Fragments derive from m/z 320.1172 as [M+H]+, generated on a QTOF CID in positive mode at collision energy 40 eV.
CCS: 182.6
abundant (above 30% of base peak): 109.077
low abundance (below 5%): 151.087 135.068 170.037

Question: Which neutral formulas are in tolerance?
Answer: C13H21NO6S (+3.0 ppm), C16H18ClN3O2 (+3.7 ppm), C19H14FN3O (-6.8 ppm), C11H16ClF2N7 (-7.7 ppm), C9H23FN3O4PS (-9.9 ppm); 52 CHNOPSFCl formulas within 10 ppm
Question: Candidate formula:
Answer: C16H18ClN3O2
Question: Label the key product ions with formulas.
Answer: 109.077 C6H9N2+
Question: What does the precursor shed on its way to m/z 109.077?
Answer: C10H10ClNO2
Question: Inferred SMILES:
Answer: Cc1c(CCC(=O)Nc2cc(Cl)cc3c2OCC3)cnn1C
